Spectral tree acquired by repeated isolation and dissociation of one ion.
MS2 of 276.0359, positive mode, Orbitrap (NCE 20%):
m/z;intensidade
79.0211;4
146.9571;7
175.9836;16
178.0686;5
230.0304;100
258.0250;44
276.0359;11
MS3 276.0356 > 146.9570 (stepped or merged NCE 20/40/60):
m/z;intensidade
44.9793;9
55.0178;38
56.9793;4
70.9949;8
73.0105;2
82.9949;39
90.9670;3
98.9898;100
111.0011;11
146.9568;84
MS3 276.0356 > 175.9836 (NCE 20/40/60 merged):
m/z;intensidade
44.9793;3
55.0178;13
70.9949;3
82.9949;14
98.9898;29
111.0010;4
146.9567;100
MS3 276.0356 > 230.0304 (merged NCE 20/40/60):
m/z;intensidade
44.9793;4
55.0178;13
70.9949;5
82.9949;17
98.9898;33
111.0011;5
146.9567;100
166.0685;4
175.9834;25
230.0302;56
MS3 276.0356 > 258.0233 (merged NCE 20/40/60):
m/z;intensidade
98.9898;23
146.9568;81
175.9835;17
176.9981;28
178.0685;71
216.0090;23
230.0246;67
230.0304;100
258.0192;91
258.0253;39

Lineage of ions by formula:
C10H14NO4S2+ -(C6H11NO2)-> C4H3O2S2+
C10H14NO4S2+ -(C5H8O2)-> C5H6NO2S2+
C10H14NO4S2+ -(CH2O2)-> C9H12NO2S2+
C10H14NO4S2+ -(H2O)-> C10H12NO3S2+
{"adduct": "[M+H]+", "formula": "C10H13NO4S2", "smiles": "O=C(O)C1CCCN(S(=O)(=O)c2cccs2)C1"}
